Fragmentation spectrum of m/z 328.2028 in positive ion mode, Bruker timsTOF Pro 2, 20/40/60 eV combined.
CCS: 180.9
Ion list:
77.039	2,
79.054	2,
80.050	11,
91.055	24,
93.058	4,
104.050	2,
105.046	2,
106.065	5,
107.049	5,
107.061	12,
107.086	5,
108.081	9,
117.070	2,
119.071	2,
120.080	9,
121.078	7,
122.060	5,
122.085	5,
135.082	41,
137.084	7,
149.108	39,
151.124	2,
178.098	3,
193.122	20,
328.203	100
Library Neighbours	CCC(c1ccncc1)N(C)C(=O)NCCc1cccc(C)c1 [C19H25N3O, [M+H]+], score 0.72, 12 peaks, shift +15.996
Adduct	[M+H]+
Formula	C19H25N3O2
Precursor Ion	C19H26N3O2+
Diagnostic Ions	91.055 = benzyl/tropylium
Rdbe	9
Name	3-[(2-ethoxyphenyl)methyl]-1-methyl-1-[1-(pyridin-4-yl)propyl]urea
Smiles	CCOc1ccccc1CNC(=O)N(C)C(CC)c1ccncc1
